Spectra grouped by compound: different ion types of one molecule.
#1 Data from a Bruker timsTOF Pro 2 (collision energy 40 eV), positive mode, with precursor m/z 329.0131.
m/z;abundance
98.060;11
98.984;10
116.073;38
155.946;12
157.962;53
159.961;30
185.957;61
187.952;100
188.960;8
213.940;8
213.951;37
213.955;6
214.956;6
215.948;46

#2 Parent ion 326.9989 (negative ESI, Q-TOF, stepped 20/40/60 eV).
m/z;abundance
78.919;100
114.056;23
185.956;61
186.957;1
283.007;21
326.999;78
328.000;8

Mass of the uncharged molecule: 328.0058 from 329.0131 as [M+H]+, 328.0062 from 326.9989 as [M-H]-.
1. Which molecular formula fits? C12H13BrN2O4
2. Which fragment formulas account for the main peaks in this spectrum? from the [M-H]- precursor, 283.007 C11H12BrN2O2-, 185.956 C6H5BrNO-, 114.056 C5H8NO2-, 78.919 Br-
3. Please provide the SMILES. O=C(O)C1CCN(C(=O)Cn2cc(Br)ccc2=O)C1
